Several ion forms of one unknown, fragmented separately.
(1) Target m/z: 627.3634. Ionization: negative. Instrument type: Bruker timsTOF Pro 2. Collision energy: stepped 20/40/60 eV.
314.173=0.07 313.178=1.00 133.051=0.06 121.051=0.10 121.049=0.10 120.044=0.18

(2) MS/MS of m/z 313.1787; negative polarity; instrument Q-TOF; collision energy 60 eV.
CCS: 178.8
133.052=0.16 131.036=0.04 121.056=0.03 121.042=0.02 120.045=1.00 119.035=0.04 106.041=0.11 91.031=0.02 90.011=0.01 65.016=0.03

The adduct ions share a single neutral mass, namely 314.1853 from 627.3634 as [2M-H]-, 314.1860 from 313.1787 as [M-H]-.
formula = C16H22N6O
fragments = from the [2M-H]- precursor, 313.178 C16H21N6O-, 133.051 C6H5N4-, 121.051 C5H5N4-, 120.044 C7H6NO-
name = 5-({[(2R,3S)-2-(1-ethyl-1H-pyrazol-4-yl)oxan-3-yl]methyl}amino)-3-methyl-1H-pyrazole-4-carbonitrile
smiles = n1(CC)cc(C2OCCCC2CNc2[nH]nc(C)c2C#N)cn1
